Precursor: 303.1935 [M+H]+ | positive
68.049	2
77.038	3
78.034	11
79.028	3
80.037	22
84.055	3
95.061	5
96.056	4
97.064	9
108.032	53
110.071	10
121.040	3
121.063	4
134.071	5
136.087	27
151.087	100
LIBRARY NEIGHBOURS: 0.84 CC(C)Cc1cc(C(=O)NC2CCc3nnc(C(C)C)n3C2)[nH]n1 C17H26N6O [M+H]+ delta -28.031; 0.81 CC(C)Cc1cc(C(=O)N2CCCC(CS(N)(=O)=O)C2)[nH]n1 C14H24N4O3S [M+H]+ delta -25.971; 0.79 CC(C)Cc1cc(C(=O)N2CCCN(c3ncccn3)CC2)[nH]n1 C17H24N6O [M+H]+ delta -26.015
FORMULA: C15H22N6O
FRAGMENTS: 151.087 C8H11N2O+, 136.087 C7H10N3+, 80.037 C4H4N2+
SMILES: Cc1nnc2n1CC(NC(=O)c1cc(CC(C)C)n[nH]1)CC2
NAME: N-{3-methyl-5H,6H,7H,8H-[1,2,4]triazolo[4,3-a]pyridin-6-yl}-3-(2-methylpropyl)-1H-pyrazole-5-carboxamide
INSTRUMENT: Bruker timsTOF Pro 2
COLLISION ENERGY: 60 eV
CCS: 179.6
